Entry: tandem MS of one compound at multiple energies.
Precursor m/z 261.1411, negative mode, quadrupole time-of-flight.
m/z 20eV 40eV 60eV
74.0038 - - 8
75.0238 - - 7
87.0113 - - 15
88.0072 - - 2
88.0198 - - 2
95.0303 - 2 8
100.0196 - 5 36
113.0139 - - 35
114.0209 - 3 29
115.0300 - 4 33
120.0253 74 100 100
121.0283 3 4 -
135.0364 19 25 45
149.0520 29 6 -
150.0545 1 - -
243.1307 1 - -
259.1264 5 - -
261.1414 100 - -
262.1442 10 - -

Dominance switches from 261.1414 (C15H18FN2O-) to 120.0253 (C7H3FN-) across the collision energy range.
{"adduct": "[M-H]-", "formula": "C15H19FN2O", "smiles": "N#Cc1c(F)cccc1NCC(O)C1CCCCC1"}
